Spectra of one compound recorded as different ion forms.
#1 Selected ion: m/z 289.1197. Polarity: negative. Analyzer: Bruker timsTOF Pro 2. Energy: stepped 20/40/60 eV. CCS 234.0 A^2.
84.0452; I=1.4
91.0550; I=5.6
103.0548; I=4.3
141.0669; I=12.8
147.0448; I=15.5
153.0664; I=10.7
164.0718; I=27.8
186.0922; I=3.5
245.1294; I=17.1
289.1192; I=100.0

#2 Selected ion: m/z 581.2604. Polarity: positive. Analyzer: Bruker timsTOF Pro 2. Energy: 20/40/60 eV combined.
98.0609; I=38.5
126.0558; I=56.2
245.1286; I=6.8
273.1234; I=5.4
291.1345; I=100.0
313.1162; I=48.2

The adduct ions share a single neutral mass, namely 290.1270 from 289.1197 as [M-H]-; 290.1266 from 581.2604 as [2M+H]+.
Molecular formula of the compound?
C15H18N2O4
Can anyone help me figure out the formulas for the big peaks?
from the [2M+H]+ precursor, 291.1345 C15H19N2O4+; 273.1234 C15H17N2O3+; 245.1286 C14H17N2O2+; 126.0558 C6H8NO2+; 98.0609 C5H8NO+
Tentative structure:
O=C(CN1CCCC1=O)NC(Cc1ccccc1)C(=O)O
Identify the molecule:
2-[2-(2-oxopyrrolidin-1-yl)acetamido]-3-phenylpropanoic acid
